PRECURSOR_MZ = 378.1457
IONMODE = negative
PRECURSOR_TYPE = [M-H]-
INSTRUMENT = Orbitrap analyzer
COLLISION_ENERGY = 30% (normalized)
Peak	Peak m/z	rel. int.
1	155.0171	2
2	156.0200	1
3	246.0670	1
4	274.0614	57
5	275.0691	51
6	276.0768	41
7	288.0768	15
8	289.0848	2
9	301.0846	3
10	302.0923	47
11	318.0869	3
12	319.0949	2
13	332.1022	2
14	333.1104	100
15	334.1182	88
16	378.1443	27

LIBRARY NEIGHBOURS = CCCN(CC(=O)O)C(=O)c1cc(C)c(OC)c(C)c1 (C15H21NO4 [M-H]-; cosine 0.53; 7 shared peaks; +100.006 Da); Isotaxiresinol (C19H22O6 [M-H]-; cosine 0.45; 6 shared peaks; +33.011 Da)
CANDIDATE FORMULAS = C21H21N3O4 (-0.6 ppm), C18H25ClF3NO2 (+1.0 ppm), C15H22N7O3P (+2.1 ppm), C16H24F3N3O2S (-3.0 ppm), C15H27Cl2N5O2 (-3.2 ppm); 45 CHNOPSFCl formulas within 5 ppm
FORMULA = C21H21N3O4
PRECURSOR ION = C21H20N3O4-
FRAGMENTS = 334.1182 C19H16N3O3-, 302.0923 C18H12N3O2-, 288.0768 C17H10N3O2-, 276.0768 C16H10N3O2-, 274.0614 C16H8N3O2-
SMILES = C#Cc1cccc(Nc2ncnc3cc(OCCOC)c(OCCO)cc23)c1
